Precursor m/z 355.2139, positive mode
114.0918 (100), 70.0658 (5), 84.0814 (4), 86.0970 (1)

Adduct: [M+H]+
Neutral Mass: 354.2056
Candidate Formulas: C14H32Cl2N6 (+0.2 ppm), C12H28ClFN8O (+2.1 ppm), C10H27FN10OS (-2.2 ppm), C20H26N4O2 (+3.0 ppm); 38 CHNOPSFCl formulas within 10 ppm
Formula: C20H26N4O2
Precursor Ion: C20H27N4O2+
Smiles: CC1c2ccccc2CCN1C(=O)c1cnn(CCN2CCOCC2)c1
Name: 1-methyl-2-{1-[2-(morpholin-4-yl)ethyl]-1H-pyrazole-4-carbonyl}-1,2,3,4-tetrahydroisoquinoline
Instrument: Bruker timsTOF Pro 2
Collision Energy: 40 eV
Ccs: 198.0
